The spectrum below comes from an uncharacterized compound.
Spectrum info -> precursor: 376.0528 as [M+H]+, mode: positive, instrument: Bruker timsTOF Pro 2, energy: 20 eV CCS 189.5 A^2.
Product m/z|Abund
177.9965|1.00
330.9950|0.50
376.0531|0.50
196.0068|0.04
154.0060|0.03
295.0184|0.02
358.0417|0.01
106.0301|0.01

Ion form [M+H]+; neutral M computed as 376.0528 - 1.0073 = 375.0455.
Elemental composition C17H14ClN3O3S (+2.9 ppm, RDBE 12), picked from 164 formulas within 10 ppm.
Assigned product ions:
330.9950 C15H8ClN2O3S+, loss of dimethylamine or ethylamine (C2H7N)
177.9965 C8H4NO2S+, loss of C9H11ClN2O
154.0060 C7H5ClNO+, loss of C10H10N2O2S
The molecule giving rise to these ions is CN(C)C(=O)c1ccc(Cl)c(NC(=O)c2csc(-c3ccco3)n2)c1 (C17H14ClN3O3S).
